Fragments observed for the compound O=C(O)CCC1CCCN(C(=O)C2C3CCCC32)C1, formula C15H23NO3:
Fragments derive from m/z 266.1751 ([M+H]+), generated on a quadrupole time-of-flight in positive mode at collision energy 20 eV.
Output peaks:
81.070:7[C6H9+] 109.066:100[C7H9O+] 138.092:2[C8H12NO+] 140.108:32[C8H14NO+] 158.118:33[C8H16NO2+] 166.087:2[C9H12NO2+] 248.165:3[C15H22NO2+] 266.175:83[C15H24NO3+]
